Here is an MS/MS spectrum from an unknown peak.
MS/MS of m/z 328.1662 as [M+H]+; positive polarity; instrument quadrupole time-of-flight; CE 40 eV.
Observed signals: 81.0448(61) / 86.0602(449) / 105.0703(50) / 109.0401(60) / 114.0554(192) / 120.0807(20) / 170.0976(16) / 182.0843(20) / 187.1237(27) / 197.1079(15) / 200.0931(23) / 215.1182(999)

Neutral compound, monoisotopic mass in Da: 327.1583
Write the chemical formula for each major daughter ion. 215.1182 C13H15N2O+; 114.0554 C5H8NO2+; 109.0401 C5H5N2O+; 86.0602 C4H8NO+; 81.0448 C4H5N2+
Molecular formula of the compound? C18H21N3O3
From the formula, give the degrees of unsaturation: 10
Substructures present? amide; benzene ring; pyridine
SMILES: CC(=O)N(C)CC(=O)Nc1cccnc1Oc1cccc(C)c1C
Which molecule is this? N-[2-(2,3-dimethylphenoxy)pyridin-3-yl]-2-(N-methylacetamido)acetamide
